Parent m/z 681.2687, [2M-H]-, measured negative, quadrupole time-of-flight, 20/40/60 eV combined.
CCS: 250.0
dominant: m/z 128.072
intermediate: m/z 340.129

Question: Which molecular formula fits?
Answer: C18H19N3O4
Question: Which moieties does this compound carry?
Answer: carboxylic acid; urea; benzene ring; pyridine; piperidine
Question: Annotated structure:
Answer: C1CN(C(=O)Nc2cccc(Oc3ccccn3)c2)CCC1C(=O)O
Question: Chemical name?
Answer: 1-{[3-(pyridin-2-yloxy)phenyl]carbamoyl}piperidine-4-carboxylic acid
